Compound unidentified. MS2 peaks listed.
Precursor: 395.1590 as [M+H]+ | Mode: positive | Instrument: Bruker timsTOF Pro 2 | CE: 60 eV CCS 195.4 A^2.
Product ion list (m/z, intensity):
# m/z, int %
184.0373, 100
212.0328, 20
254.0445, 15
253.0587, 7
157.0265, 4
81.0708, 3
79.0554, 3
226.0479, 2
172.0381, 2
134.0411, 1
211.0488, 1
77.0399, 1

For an [M+H]+ ion, the uncharged species has mass 395.1590 - 1.0073 = 394.1517 Da.
formula_candidates=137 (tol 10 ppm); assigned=C20H21F3N2O3; error=+3.3 ppm; rdbe=10
Main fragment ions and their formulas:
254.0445 C12H7F3NO2+, loss of C8H15NO
253.0587 C12H8F3N2O+, loss of C8H14O2
212.0328 C10H5F3NO+, loss of C10H17NO2
184.0373 C9H5F3N+, loss of C11H17NO3
81.0708 C6H9+, loss of C14H13F3N2O3
Parts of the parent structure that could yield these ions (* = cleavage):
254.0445 *C(=O)c1nc(-c2cccc(C(F)(F)F)c2)oc1C
212.0328 *c1nc(-c2cccc(C(F)(F)F)c2)oc1*
81.0708 *CC1(*)CCCC1
This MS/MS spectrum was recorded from Cc1oc(-c2cccc(C(F)(F)F)c2)nc1C(=O)N1CCOC2(CCCC2)C1, which has the formula C20H21F3N2O3.
